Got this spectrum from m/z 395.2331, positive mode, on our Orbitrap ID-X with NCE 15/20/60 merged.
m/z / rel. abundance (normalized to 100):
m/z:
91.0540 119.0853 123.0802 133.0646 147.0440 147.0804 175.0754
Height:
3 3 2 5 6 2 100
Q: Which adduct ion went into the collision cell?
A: [M+H]+
Q: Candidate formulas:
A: C24H30N2O3 (+0.5 ppm), C22H32F2N2S (+1.0 ppm), C19H33F3N2OS (-1.9 ppm), C21H34ClF3O (+2.0 ppm), C18H31N6O2P (+3.1 ppm); 26 CHNOPSFCl formulas within 5 ppm
Q: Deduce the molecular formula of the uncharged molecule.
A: C24H30N2O3
Q: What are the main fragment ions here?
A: 175.0754 C11H11O2+; 147.0440 C9H7O2+; 133.0646 C9H9O+
Q: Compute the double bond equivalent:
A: 11
Q: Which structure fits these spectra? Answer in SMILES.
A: c1(C(=O)NN(C(=O)c2cc(C)cc(C)c2)C(C)(C)C)ccc2c(c1C)CCCO2
Q: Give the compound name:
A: chromafenozide
